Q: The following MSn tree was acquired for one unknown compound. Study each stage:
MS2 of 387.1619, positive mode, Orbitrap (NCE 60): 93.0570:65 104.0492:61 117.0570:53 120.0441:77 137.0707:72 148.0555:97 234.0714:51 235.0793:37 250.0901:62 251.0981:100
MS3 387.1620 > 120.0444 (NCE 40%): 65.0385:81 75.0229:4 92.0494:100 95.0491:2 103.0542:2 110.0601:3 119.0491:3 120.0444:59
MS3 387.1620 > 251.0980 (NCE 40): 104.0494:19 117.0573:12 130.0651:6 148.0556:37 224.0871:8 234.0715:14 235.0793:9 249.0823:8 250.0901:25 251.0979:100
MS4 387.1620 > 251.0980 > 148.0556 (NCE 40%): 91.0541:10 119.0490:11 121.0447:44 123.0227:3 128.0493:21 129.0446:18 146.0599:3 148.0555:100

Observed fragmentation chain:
C23H20FN4O+ -(C16H14FN3)-> C7H6NO+
C23H20FN4O+ -(C7H8N2O)-> C16H12FN2+
- What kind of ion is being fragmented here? [M+H]+
- Write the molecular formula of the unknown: C23H19FN4O
- Report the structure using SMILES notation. c1cc(F)ccc1-c1nn(-c2ccccc2)cc1CNC(=O)Cc1cccnc1
